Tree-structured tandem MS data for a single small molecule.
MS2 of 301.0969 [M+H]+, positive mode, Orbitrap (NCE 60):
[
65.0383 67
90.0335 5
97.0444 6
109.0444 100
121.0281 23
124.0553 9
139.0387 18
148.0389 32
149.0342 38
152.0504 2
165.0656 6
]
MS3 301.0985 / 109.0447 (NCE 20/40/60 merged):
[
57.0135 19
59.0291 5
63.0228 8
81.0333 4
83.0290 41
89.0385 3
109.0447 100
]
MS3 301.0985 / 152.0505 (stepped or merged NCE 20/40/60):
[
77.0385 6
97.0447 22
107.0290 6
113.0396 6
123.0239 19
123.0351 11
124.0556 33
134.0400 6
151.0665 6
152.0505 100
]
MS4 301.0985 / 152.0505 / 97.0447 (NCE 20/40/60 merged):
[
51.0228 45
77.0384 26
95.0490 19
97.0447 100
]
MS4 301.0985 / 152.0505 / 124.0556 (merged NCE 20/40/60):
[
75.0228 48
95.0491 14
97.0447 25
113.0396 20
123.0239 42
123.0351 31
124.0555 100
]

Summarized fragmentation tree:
C16H14FN2O3+, minus C9H8N2O3 gives C7H6F+
C16H14FN2O3+, minus C8H7NO2 gives C8H7FNO+, minus C2HNO gives C6H6F+
C16H14FN2O3+, minus C8H7NO2 gives C8H7FNO+, minus CO gives C7H7FN+
Molecular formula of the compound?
C16H13FN2O3
What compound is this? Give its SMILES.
O=C(Cc1ccc(F)cc1)NN=Cc1ccc2c(c1)OCO2
